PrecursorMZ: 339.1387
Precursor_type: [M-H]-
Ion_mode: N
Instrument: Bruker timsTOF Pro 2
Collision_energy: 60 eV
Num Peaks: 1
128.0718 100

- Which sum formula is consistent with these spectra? C16H24N2O4S
- Moieties: carboxylic acid; sulfonamide; benzene ring; piperidine
- SMILES: CCCC(NS(=O)(=O)N1CCC(C(=O)O)CC1)c1ccccc1
